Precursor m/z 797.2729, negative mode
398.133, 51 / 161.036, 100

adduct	[2M-H]-
formula	C21H19F2N3O3
fragments	161.036 C8H5N2O2-
smiles	O=C(CCn1[nH]c(=O)c2ccccc2c1=O)N(Cc1c(F)cccc1F)C1CC1
instrument	Bruker timsTOF Pro 2
collision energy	20/40/60 eV combined
ccs	252.2
